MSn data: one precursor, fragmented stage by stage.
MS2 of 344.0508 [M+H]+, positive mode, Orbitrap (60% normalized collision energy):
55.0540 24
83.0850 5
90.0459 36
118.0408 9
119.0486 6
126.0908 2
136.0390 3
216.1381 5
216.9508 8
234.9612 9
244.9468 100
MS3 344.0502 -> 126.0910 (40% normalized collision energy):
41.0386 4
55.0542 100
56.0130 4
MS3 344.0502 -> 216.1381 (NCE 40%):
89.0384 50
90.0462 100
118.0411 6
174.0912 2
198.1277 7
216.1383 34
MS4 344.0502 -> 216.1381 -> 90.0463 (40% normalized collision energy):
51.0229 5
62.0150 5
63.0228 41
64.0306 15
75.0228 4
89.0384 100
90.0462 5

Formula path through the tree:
C14H19INO+ -(C7H7I)-> C7H12NO+
C14H19INO+ -(HI)-> C14H18NO+ -(C7H12NO)-> C7H6+
Q: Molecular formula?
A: C14H18INO
Q: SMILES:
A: Cc1ccc(C(=O)N2CCC(C)CC2)cc1I
